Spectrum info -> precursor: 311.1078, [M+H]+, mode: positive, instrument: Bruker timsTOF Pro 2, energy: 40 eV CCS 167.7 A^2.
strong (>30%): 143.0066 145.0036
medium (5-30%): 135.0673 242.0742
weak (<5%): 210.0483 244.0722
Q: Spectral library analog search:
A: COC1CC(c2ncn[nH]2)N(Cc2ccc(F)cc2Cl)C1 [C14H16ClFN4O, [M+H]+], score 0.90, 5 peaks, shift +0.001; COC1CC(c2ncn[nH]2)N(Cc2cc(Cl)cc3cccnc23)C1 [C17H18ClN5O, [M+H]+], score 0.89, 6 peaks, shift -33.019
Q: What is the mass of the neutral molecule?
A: 310.0997
Q: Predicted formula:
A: C14H16ClFN4O
Q: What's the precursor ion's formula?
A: C14H17ClFN4O+
Q: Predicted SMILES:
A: COC1CC(c2ncn[nH]2)N(Cc2ccc(F)c(Cl)c2)C1
